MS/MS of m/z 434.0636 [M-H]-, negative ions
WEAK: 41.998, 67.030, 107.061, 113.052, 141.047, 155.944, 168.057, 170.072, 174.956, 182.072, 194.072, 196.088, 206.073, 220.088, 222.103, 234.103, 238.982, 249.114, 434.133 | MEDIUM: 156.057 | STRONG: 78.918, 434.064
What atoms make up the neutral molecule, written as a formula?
C18H19BrFN5O2
Which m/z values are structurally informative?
78.918 = bromide, 41.998 = cyanate
Suggested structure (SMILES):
CCc1nc(N2CC3CN(C(=O)c4cncc(Br)c4)CC3C2)[nH]c(=O)c1F
Instrument:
Orbitrap ID-X
Collision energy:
NCE 20/60 merged
